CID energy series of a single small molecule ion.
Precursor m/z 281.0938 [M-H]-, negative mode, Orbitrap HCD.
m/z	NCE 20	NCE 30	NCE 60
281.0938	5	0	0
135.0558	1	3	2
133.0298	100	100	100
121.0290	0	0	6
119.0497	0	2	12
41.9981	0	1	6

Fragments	133.0298 C8H5O2-, 119.0497 C8H7O-
Formula	C16H14N2O3
Smiles	NC(=O)c1cccc(NC(=O)C2COc3ccccc32)c1
